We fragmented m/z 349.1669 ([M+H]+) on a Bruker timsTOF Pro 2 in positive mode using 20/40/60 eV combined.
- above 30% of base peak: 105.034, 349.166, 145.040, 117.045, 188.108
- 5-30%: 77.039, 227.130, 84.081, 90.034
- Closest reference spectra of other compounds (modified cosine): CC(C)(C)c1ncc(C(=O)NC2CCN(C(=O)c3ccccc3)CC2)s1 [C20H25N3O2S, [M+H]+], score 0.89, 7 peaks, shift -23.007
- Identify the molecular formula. C20H20N4O2
- What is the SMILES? O=C(NC1CCN(C(=O)c2ccccc2)CC1)c1cc2cccn2cn1
